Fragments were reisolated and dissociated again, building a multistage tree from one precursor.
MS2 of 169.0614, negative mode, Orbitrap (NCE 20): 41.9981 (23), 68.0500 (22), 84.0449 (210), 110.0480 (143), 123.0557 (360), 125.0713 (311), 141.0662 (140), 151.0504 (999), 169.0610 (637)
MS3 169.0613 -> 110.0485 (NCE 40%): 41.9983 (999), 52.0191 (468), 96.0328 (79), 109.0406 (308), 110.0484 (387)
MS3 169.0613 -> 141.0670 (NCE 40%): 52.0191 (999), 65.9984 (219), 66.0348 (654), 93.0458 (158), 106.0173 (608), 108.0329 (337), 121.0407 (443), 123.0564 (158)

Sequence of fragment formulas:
C7H9N2O3- -(C2H3O2)-> C5H6N2O-
C7H9N2O3- -(CO)-> C6H9N2O2-
ADDUCT	[M-H]-
FORMULA	C7H10N2O3
SMILES	CC1=NN(C)C(=O)C1CC(=O)O
